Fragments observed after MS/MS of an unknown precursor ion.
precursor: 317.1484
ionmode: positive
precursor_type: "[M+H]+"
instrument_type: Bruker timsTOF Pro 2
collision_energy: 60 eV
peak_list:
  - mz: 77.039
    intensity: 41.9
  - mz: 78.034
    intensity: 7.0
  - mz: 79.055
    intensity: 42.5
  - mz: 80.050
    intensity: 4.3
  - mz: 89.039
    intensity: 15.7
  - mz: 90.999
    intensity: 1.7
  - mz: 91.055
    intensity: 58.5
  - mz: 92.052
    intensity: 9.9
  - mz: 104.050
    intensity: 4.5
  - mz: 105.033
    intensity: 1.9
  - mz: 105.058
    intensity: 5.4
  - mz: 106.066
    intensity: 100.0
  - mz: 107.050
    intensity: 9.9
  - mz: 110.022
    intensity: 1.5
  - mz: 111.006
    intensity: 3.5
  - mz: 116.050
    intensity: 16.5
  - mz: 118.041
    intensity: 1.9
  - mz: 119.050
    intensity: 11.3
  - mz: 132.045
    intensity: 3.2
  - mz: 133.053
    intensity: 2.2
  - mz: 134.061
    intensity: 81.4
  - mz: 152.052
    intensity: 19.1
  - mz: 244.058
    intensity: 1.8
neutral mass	316.1399
formula	C15H19F3N2O2
smiles	CCC(C)NC(=O)c1cccc(CNC(=O)CC(F)(F)F)c1
